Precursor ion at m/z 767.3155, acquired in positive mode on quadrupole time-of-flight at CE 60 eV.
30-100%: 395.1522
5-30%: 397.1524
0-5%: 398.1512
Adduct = [2M+Na]+
Formula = C19H24N4O2S
